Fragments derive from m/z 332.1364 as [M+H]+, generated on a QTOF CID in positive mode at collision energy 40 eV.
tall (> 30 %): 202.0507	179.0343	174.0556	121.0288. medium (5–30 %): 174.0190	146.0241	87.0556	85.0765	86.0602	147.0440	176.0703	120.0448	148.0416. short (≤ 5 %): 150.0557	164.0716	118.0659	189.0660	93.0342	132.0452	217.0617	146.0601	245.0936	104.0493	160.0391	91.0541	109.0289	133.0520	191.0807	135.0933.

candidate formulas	C15H17N5O4 (+3.2 ppm), C13H25ClF2NO2P (+3.5 ppm), C17H24Cl2FN (+6.5 ppm); 54 CHNOPSFCl formulas within 10 ppm
formula	C15H17N5O4
fragments	121.0288 C7H5O2+, 87.0556 C3H7N2O+, 85.0765 C4H9N2+
smiles	CC(=O)NCCNC(=O)c1cn(-c2ccc3c(c2)OCCO3)nn1
